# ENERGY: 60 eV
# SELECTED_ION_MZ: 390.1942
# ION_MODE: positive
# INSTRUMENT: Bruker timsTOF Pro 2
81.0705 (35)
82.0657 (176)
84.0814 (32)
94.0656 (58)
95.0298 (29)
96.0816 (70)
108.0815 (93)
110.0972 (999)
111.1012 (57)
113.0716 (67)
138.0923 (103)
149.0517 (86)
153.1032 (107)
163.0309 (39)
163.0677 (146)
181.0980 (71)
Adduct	[M+H]+
Neutral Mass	389.1863
Precursor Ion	C19H25FN5O3+
Fragments	163.0677 C9H8FN2+; 149.0517 C8H6FN2+; 110.0972 C7H12N+; 96.0816 C6H10N+; 82.0657 C5H8N+
Diagnostic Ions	84.0814 = tetrahydropyridinium (piperidine type)
Formula	C19H24FN5O3
Rdbe	10
Groups	amide, tertiary amine, urea, benzene ring, piperidine, aryl fluoride
Smiles	CCNC(=O)NC(=O)C(C)N1CCCC(c2nc(-c3ccc(F)cc3)no2)C1
